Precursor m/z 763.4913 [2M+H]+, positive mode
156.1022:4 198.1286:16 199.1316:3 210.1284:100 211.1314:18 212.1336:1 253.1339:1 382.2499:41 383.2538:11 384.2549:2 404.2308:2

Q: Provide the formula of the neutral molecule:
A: C23H31N3O2
Q: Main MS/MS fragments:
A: 382.2499 C23H32N3O2+, 210.1284 C15H16N+, 198.1286 C14H16N+, 156.1022 C8H14NO2+
Q: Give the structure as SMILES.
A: CCN(c1ccccc1)c1ccc(CNC(=O)N2CC(C)C(C)(CO)C2)cc1
Q: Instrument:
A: Bruker timsTOF Pro 2
Q: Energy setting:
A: stepped 20/40/60 eV
Q: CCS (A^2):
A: 278.0
